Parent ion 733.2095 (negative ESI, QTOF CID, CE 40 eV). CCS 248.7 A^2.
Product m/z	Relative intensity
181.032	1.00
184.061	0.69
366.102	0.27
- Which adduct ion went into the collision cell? [2M-H]-
- What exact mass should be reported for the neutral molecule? 367.1090
- Chemical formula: C17H21NO6S
- Proposed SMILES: c12cc(S(=O)(=O)CCC(=O)N3CCOCC3C(=O)O)ccc1CCC2
